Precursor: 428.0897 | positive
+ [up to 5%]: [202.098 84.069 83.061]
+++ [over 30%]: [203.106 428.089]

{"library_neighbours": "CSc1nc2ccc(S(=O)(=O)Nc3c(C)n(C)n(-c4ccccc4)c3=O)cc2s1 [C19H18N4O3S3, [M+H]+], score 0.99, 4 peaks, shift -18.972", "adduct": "[M+H]+", "candidate_formulas": "C11H23ClFN3O9S (-0.8 ppm), C18H16F3N3O4S (+2.5 ppm), C17H24Cl2FNO4S (+8.7 ppm); 255 CHNOPSFCl formulas within 10 ppm", "formula": "C18H16F3N3O4S", "fragments": "84.069 C4H8N2+", "smiles": "Cc1c(NS(=O)(=O)c2ccc(OC(F)(F)F)cc2)c(=O)n(-c2ccccc2)n1C", "instrument": "Bruker timsTOF Pro 2", "collision_energy": "20 eV", "ccs": "190.0"}
